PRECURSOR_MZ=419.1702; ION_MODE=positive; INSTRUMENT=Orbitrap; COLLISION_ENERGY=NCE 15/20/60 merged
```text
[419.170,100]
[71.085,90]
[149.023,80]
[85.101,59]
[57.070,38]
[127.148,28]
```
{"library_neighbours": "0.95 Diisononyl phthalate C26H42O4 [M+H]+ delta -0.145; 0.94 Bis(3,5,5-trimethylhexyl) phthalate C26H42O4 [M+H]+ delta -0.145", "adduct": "[M+Na]+", "neutral_mass": "396.1798", "formula": "C21H24N4O4", "fragments": "149.023 C8H5O3+; 85.101 C6H13+; 71.085 C5H11+; 57.070 C4H9+", "diagnostic_ions": "57.070 = butyl cation", "name": "ETHYL 1-{2-[6-(5-METHYL-1,3,4-OXADIAZOL-2-YL)-1H-INDOL-1-YL]ACETYL}PIPERIDINE-3-CARBOXYLATE", "smiles": "CCOC(=O)C1CCCN(C(=O)Cn2ccc3ccc(-c4nnc(C)o4)cc32)C1"}
